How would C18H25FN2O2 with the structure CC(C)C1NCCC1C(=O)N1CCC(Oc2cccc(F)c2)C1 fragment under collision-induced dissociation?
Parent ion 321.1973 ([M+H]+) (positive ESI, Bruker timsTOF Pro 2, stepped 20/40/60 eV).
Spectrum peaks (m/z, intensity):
<mzs>86.060 98.060 109.045 111.068 125.040 137.040 138.092 139.099 140.107 180.046 250.125 321.198</mzs>
<intensities>0.06 0.47 0.07 0.04 0.03 0.07 0.27 0.22 0.33 0.03 1.00 0.60</intensities>
<assignment>"C4H8NO+" "C5H8NO+" "C7H6F+" "C6H9NO+" "C7H6FO+" "C8H6FO+" "" "C8H13NO+" "C8H14NO+" "C9H7FNO2+" "C14H17FNO2+" "C18H26FN2O2+"</assignment>
